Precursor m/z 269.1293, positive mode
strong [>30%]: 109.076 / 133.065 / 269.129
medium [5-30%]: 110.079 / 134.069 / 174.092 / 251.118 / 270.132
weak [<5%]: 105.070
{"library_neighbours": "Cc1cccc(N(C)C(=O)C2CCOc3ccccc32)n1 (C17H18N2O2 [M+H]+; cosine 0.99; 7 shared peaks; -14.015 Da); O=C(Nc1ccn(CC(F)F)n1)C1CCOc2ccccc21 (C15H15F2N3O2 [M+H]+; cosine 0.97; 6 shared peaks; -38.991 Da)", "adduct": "[M+H]+", "formula": "C16H16N2O2", "fragments": "251.118 C16H15N2O+, 133.065 C9H9O+, 109.076 C6H9N2+", "smiles": "CN(C(=O)C1CCOc2ccccc21)c1ccccn1", "instrument": "Bruker timsTOF Pro 2", "collision_energy": "20 eV", "ccs": "159.3"}
